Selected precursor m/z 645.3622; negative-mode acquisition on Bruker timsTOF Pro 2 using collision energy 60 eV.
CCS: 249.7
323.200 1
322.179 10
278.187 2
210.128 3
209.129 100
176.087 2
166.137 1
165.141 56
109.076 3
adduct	[2M-H]-
formula	C16H25N3O4
fragments	322.179 C16H24N3O4-, 165.141 C10H17N2-
smiles	CC(C)c1cc(C(=O)N2CCOCC2C(=O)O)nn1C(C)(C)C
